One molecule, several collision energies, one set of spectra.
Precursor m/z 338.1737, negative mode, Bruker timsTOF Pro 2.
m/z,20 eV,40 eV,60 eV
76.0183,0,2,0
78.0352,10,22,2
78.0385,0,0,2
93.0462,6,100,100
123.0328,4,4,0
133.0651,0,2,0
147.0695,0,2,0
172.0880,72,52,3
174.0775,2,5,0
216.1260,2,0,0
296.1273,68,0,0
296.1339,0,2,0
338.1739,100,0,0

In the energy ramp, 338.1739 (C17H20N7O-) starts as the base peak and 93.0462 (C5H5N2-) ends as it.
- What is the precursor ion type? [M-H]-
- Write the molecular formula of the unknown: C17H21N7O
- Output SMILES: CCc1c(C(=O)NCc2nncn2C(C)C)cnn1-c1ccccn1
